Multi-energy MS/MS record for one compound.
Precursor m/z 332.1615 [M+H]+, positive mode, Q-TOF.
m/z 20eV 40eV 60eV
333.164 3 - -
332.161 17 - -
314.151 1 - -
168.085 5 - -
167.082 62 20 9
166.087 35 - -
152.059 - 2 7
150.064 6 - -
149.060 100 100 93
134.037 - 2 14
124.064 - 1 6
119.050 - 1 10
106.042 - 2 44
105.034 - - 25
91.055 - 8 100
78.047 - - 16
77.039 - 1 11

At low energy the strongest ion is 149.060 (C9H9O2+), but at high energy 91.055 (C7H7+) outgrows it.
fragments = 167.082 C8H11N2O2+, 166.087 C9H12NO2+, 149.060 C9H9O2+, 119.050 C8H7O+, 105.034 C7H5O+, 91.055 C7H7+, 78.047 C6H6+, 77.039 C6H5+
formula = C17H21N3O4
smiles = c1(C(C)(C)NC(=O)c2ccc(C)cc2OC)ncc(OC)c(=O)[nH]1
